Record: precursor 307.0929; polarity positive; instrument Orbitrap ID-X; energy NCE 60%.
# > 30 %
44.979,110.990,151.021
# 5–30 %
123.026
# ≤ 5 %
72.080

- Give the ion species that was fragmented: [M+H]+
- Which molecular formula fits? C15H18N2OS2
- Rings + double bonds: 8
- What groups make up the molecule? amide, thioether, benzene ring, thiazole
- Annotation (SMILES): CSc1ccccc1C(=O)Nc1nc(C(C)(C)C)cs1
